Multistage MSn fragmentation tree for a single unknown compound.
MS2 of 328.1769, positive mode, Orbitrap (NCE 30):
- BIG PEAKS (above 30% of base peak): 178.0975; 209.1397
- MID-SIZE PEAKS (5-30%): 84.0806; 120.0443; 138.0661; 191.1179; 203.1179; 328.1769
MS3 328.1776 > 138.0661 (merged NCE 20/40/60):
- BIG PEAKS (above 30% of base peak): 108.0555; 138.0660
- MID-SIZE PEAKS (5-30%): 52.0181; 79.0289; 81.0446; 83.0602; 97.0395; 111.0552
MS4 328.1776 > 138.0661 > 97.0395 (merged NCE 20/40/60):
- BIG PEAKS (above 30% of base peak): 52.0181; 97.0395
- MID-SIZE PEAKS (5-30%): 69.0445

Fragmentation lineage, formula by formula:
C17H22N5O2+ -(C11H14N2O)-> C6H8N3O+ -(C2H3N)-> C4H5N2O+
ADDUCT	[M+H]+
FORMULA	C17H21N5O2
SMILES	COc1nccnc1N1CCC(N(C)C(=O)Cc2cccnc2)C1
